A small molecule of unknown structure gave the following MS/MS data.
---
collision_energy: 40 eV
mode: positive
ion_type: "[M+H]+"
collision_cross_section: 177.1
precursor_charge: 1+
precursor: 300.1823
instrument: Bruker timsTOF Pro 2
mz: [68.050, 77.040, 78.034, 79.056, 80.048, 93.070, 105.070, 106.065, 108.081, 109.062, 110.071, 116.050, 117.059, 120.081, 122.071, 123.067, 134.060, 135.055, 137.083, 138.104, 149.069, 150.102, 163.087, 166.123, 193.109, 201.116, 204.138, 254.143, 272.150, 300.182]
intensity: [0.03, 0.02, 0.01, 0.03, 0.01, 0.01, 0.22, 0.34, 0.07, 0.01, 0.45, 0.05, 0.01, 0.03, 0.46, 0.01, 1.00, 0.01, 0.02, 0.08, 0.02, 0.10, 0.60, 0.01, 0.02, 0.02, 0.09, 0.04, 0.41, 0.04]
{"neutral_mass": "299.1746", "precursor_ion": "C16H22N5O+", "fragments": "272.150 C14H18N5O+, 163.087 C9H11N2O+, 150.102 C8H12N3+, 138.104 C7H12N3+, 134.060 C8H8NO+, 122.071 C6H8N3+, 110.071 C5H8N3+, 106.065 C7H8N+", "neutral_losses": "C2H4 (ethylene) to 272.150", "formula": "C16H21N5O", "rdbe": "9", "groups": "amide, pyridine", "smiles": "CCc1cnccc1C(=O)NCc1nnc(C2CCC2)n1C"}
